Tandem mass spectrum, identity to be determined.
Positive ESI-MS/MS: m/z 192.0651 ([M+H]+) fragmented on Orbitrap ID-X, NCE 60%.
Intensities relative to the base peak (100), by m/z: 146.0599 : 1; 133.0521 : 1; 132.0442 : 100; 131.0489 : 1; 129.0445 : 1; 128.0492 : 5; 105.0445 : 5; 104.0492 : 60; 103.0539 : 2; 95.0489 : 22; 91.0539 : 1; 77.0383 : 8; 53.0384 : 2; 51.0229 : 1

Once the [M+H]+ adduct is accounted for, M = 192.0651 - 1.0073 = 191.0578 Da.
Accurate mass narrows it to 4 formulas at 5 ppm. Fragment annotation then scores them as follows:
C8H11F2NS -1.1 ppm, 5%
C10H9NO3 -2.2 ppm, 97%
C5H10ClN5O +2.3 ppm, 2%
m/z 132.0442 is explained by C10H9NO3 as C8H6NO+; no subformula of C8H11F2NS matches it.
Note: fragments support C10H9NO3 best. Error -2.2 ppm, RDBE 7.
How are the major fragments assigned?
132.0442 C8H6NO+, loss of acetic acid (C2H4O2)
128.0492 C9H6N+, loss of CH4O3
104.0492 C7H6N+, loss of C3H4O3
77.0383 C6H5+, loss of C4H5NO3; phenyl
Parts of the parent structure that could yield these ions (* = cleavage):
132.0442 *C1NC(=O)c2ccccc21
77.0383 *c1ccccc1*
Structure: c12ccccc1C(CC(=O)O)NC2=O (C10H9NO3).
